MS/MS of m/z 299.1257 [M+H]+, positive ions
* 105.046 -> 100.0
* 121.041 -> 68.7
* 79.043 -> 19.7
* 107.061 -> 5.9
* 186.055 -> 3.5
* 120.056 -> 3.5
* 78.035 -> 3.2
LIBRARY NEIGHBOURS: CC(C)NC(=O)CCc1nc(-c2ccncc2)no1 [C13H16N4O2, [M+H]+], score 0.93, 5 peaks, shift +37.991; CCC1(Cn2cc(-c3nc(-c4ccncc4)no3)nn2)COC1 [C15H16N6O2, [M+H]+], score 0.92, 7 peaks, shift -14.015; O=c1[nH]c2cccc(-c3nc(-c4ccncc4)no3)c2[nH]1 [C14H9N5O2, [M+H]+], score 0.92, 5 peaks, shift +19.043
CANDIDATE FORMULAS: C11H23O7P (+1.0 ppm), C14H14N6O2 (+2.0 ppm), C13H27ClOS2 (-2.6 ppm), C11H18N6O2S (-9.3 ppm); 38 CHNOPSFCl formulas within 10 ppm
FORMULA: C14H14N6O2
RDBE: 11
SMILES: CC1(Cn2cc(-c3nc(-c4ccncc4)no3)nn2)COC1
INSTRUMENT: Bruker timsTOF Pro 2
COLLISION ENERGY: 60 eV
CCS: 182.8
